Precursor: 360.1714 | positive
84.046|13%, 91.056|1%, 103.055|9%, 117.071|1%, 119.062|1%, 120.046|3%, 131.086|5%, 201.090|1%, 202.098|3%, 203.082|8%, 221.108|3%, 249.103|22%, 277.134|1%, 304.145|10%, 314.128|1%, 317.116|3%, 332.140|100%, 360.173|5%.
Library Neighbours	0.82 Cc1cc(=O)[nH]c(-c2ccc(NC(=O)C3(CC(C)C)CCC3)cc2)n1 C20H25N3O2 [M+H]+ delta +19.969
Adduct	[M+H]+
Formula	C22H21N3O2
Precursor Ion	C22H22N3O2+
Name	N-[4-(4-methyl-6-oxo-1,6-dihydropyrimidin-2-yl)phenyl]-1-phenylcyclobutane-1-carboxamide
Smiles	Cc1cc(=O)[nH]c(-c2ccc(NC(=O)C3(c4ccccc4)CCC3)cc2)n1
Instrument	Bruker timsTOF Pro 2
Collision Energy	40 eV
Ccs	198.3
